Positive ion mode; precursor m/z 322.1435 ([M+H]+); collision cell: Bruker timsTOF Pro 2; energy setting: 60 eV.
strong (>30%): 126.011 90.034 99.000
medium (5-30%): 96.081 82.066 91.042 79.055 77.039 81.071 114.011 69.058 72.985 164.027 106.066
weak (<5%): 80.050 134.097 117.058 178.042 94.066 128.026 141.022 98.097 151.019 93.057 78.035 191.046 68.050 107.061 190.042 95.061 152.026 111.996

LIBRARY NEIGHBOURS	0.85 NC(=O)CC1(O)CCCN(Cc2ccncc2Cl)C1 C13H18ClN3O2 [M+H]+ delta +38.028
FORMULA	C15H20ClN5O
FRAGMENTS	126.011 C6H5ClN+, 96.081 C6H10N+, 91.042 C6H5N+, 90.034 C6H4N+, 82.066 C5H8N+, 81.071 C6H9+, 79.055 C6H7+, 77.039 C6H5+
SMILES	OCc1cn(C2CCCCC2NCc2ccc(Cl)cn2)nn1
